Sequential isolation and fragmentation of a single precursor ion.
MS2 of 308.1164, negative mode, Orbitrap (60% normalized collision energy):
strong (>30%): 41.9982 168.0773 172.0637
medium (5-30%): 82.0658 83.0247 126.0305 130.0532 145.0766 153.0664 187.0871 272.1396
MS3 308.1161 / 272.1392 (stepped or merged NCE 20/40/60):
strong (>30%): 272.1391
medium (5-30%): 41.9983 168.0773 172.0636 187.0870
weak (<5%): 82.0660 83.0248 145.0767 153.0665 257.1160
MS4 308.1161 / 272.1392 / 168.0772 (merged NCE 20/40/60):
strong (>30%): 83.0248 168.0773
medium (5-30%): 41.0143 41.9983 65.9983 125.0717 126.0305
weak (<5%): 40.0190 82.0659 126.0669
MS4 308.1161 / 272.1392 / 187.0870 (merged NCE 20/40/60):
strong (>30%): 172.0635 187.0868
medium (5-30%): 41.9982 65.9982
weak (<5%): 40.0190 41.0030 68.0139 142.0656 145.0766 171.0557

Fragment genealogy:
C15H19ClN3O2-, minus ClH gives C15H18N3O2-, minus C8H8 gives C7H10N3O2-
Q: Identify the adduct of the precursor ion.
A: [M+Cl]-
Q: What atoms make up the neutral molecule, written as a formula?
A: C15H19N3O2
Q: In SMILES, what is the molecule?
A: CC(Nc1cc(=O)n(C(C)C)c(=O)[nH]1)c1ccccc1
Q: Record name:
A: Mavacamten
